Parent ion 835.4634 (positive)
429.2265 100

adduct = [2M+Na]+
neutral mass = 406.2369
formula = C24H30N4O2
fragments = 429.2265 C24H30N4NaO2+
instrument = Bruker timsTOF Pro 2
collision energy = 60 eV
ccs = 290.7
